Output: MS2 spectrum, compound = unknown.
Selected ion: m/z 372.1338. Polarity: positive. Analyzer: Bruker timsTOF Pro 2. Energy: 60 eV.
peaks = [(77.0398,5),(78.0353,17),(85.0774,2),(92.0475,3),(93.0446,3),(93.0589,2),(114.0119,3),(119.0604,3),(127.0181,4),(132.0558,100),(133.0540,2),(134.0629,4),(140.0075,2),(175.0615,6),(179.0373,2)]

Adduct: [M+H]+
Formula: C17H18ClN7O
Groups: aniline nitrogen; urea; pyridine; piperazine; aryl chloride
Smiles: O=C(NCc1nnc2ccccn12)N1CCN(c2ccncc2Cl)CC1
Name: 4-(3-chloropyridin-4-yl)-N-({[1,2,4]triazolo[4,3-a]pyridin-3-yl}methyl)piperazine-1-carboxamide
